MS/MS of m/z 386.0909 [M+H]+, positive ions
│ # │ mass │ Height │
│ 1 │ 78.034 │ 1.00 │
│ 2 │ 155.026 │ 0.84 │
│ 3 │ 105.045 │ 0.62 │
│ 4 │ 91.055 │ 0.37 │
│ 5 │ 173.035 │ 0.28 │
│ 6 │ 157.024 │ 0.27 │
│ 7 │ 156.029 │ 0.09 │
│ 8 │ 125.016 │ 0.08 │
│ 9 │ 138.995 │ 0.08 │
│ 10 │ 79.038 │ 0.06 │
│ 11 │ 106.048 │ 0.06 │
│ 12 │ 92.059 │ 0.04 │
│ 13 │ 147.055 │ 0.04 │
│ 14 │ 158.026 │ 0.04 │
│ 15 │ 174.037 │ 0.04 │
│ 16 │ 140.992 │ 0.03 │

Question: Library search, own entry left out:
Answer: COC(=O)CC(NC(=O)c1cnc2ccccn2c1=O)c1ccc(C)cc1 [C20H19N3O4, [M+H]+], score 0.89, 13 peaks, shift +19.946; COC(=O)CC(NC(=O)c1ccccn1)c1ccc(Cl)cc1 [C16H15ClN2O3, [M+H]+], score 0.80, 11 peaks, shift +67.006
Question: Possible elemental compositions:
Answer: C12H13ClF5N7 (-1.3 ppm), C19H16ClN3O4 (+1.8 ppm), C16H26Cl2FNS2 (-8.2 ppm); 161 CHNOPSFCl formulas within 10 ppm
Question: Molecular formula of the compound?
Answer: C19H16ClN3O4
Question: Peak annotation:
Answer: 173.035 C9H5N2O2+; 155.026 C8H8ClO+; 147.055 C8H7N2O+; 125.016 C7H6Cl+; 91.055 C7H7+
Question: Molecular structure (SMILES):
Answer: c1cccn2c(=O)c(C(=O)NC(CC(=O)OC)c3ccc(Cl)cc3)cnc12
Question: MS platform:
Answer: Bruker timsTOF Pro 2
Question: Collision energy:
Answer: 60 eV
Question: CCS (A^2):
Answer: 190.3
